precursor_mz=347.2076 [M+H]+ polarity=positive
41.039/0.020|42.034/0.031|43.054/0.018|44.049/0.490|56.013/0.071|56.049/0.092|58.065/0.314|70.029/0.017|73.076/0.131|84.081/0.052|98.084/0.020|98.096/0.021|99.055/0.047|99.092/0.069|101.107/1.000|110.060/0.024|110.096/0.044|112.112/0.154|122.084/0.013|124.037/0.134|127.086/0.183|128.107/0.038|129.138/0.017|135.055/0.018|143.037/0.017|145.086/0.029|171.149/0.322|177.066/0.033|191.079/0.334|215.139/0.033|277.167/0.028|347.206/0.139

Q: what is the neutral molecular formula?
C18H26N4O3
SMILES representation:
CC(=O)Nc1cccc(NC(=O)N2CCCN(C(=O)C(C)C)CC2)c1
Instrument:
Orbitrap ID-X, MSn scans merged into one pseudo-MS2
Which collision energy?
stepped or merged NCE 20/30/40/45/60
